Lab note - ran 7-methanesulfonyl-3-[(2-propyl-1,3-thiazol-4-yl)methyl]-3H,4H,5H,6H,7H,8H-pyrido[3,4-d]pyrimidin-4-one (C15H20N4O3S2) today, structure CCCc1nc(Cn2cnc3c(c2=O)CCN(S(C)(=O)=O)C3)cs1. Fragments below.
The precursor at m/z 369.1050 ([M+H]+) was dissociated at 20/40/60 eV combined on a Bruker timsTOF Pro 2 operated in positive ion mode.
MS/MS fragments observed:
strong (>30%): 140.0539 369.1062
medium (5-30%): 70.9954 142.0497
weak (<5%): 70.0655 125.0303
